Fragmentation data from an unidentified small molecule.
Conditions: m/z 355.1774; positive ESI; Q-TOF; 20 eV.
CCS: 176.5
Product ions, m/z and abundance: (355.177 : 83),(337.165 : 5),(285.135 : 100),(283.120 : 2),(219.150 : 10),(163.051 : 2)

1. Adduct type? [M+H]+
2. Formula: C19H22N4O3
3. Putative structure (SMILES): Cc1ccc(NC(=O)C(C)C)cc1NCCn1c(=O)oc2cccnc21
